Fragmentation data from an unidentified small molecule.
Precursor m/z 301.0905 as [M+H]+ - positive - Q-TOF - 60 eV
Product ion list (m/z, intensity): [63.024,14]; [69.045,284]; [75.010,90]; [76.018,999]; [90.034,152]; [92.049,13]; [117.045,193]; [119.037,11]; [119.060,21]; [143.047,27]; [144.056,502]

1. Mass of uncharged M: 300.0823
2. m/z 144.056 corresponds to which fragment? C8H6N3+
3. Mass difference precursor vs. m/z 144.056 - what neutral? C7H5F2NO
4. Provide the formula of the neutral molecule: C15H10F2N4O
5. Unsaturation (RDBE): 12
6. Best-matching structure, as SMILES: O=C(Nc1ccc(F)cc1F)c1cc(-n2cccn2)ccn1
7. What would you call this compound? N-(2,4-difluorophenyl)-4-(1H-pyrazol-1-yl)pyridine-2-carboxamide
